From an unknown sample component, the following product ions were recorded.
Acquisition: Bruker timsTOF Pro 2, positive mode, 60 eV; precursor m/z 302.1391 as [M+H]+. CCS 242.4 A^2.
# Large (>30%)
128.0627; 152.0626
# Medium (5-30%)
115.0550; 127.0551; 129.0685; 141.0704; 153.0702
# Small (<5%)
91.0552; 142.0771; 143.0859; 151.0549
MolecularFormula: C17H19NO4. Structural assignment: c1ccc2c(c1)CCC21CC1C(=O)N1CCOCC1C(=O)O.
